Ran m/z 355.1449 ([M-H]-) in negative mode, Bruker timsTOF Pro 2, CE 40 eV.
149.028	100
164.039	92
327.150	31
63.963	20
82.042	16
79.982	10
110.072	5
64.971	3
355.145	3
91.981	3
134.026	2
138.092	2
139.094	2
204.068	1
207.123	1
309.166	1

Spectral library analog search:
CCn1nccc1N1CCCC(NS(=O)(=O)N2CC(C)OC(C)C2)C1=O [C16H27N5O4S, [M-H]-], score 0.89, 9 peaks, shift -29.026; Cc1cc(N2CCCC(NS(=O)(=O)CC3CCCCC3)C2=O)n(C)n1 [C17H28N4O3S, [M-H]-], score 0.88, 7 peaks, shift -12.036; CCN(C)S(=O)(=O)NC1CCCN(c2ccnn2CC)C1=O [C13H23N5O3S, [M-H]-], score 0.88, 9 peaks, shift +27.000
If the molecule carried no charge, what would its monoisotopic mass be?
356.1518
Formulas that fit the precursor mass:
C15H24N4O4S (+1.0 ppm), C17H25ClN2O4 (+5.3 ppm), C15H27ClF2N2OS (+5.9 ppm), C14H27F2N2O2PS (+6.4 ppm), C15H25ClN6S (-7.9 ppm); 66 CHNOPSFCl formulas within 10 ppm
Best-fit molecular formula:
C15H24N4O4S
Formula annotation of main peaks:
327.150 C14H23N4O3S-; 164.039 C5H10NO3S-; 149.028 C5H9O3S-
Annotation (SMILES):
CCn1nccc1N1CCCC(NS(=O)(=O)CC2CCOC2)C1=O
